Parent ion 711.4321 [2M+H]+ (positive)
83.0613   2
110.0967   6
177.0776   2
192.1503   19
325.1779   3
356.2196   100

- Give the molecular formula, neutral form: C18H25N7O
- Proposed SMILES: Cc1noc2ncnc(N(C)CC3CCCN(C)C3c3cncn3C)c12
- Instrument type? Bruker timsTOF Pro 2
- Energy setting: 40 eV
- Collision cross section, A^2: 253.9
